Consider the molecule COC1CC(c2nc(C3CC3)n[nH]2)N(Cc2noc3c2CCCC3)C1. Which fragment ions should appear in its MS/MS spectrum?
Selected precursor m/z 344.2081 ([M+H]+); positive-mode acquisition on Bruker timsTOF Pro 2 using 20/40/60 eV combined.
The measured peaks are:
- {80.0502, 61} = C5H6N+
- {86.0606, 38} = C4H8NO+
- {110.0720, 48} = C5H8N3+
- {136.0850, 102}
- {158.0973, 30}
- {160.0880, 85} = C9H10N3+
- {175.1240, 25} = C11H15N2+
- {185.1085, 54} = C12H13N2+
- {189.1145, 70} = C10H13N4+
- {203.1187, 273} = C12H15N2O+
- {221.1406, 325} = C11H17N4O+
- {235.1450, 643} = C13H19N2O2+
- {344.2086, 1000} = C18H26N5O2+
CCS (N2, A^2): 187.3
